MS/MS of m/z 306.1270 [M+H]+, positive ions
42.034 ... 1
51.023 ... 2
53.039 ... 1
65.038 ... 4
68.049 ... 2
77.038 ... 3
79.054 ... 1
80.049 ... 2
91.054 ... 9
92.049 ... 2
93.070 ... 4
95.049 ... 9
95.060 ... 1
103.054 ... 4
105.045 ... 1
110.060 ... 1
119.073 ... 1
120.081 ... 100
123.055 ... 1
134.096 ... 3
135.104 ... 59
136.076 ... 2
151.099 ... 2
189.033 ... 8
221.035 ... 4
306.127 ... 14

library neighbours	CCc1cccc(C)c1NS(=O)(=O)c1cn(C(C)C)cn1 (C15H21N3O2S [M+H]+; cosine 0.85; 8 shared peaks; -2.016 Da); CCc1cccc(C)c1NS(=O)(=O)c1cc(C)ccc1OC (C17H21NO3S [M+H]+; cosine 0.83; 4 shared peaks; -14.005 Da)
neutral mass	305.1198
formula	C15H19N3O2S
fragments	135.104 C9H13N+; 120.081 C8H10N+; 91.054 C7H7+
smiles	CCc1cccc(C)c1NS(=O)(=O)c1cnc2n1CCC2
instrument	Orbitrap ID-X, MSn scans merged into one pseudo-MS2
collision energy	stepped or merged NCE 20/30/40/60
